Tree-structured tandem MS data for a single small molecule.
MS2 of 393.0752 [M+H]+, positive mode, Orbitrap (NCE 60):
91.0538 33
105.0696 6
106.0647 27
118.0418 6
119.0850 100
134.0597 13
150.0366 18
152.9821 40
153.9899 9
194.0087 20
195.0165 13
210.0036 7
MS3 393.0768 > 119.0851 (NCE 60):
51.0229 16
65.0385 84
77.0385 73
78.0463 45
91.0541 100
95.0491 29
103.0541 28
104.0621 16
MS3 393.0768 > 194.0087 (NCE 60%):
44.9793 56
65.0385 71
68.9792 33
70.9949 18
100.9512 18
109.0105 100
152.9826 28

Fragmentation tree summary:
C18H21N2O2S3+ -(C9H10N2O2S3)-> C9H11+
C18H21N2O2S3+ -(C9H13NO2S)-> C9H8NS2+
{"formula": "C18H20N2O2S3", "smiles": "Cc1ccc(C)c(CNS(=O)(=O)c2cc(-c3csc(C)n3)sc2C)c1"}
